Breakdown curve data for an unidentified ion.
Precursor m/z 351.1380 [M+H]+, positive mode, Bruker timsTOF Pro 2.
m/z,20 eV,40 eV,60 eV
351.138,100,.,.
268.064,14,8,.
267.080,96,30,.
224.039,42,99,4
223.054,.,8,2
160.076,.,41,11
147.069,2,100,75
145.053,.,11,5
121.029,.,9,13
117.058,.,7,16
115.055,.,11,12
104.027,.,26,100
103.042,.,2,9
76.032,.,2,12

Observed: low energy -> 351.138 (C17H23N2O4S+) base peak; high energy -> 104.027 (C7H4O+) base peak.
- What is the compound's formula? C17H22N2O4S
- SMILES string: c1(S(=O)(=O)NC2CC2)ccc(C(=O)N2CCOCC23CCC3)cc1
